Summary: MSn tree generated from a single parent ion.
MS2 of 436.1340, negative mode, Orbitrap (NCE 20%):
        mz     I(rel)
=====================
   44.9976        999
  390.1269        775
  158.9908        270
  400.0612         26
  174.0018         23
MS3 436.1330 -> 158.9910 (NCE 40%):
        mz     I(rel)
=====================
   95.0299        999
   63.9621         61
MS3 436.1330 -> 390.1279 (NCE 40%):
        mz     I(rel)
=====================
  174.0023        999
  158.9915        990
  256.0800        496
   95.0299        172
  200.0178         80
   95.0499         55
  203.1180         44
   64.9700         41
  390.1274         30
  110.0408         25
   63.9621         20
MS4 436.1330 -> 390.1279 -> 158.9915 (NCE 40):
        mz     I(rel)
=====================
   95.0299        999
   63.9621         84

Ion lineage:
C20H23FN3O5S- -(CH2O2)-> C19H21FN3O3S-
{"adduct": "[M+HCOO]-", "formula": "C19H22FN3O3S", "smiles": "c1ccncc1CNC(=O)CC1CCCCN1S(=O)(=O)c1ccc(F)cc1"}
